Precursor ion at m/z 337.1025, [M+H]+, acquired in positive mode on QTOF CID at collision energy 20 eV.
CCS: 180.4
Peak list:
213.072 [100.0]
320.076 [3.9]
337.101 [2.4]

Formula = C16H17FN2O3S
Precursor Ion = C16H18FN2O3S+
Fragments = 320.076 C16H15FNO3S+; 213.072 C14H10FO+
Smiles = Cc1ccc(-c2ccc(C(=O)NCCS(N)(=O)=O)c(F)c2)cc1
Name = 3-fluoro-4'-methyl-N-(2-sulfamoylethyl)-[1,1'-biphenyl]-4-carboxamide
